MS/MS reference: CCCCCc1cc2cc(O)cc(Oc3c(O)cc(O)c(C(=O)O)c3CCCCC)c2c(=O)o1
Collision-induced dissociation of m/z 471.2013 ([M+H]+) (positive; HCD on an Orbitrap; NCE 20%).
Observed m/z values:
up to 5%: m/z 163.0391 [C9H7O3+] / 248.1048 [C14H16O4+]
5 to 30%: m/z 177.0914 [C11H13O2+] / 205.0863 [C12H13O3+] / 249.1125 [C14H17O4+] / 427.2123 [C25H31O6+]
over 30%: m/z 453.1911 [C26H29O7+] / 471.2017 [C26H31O8+]
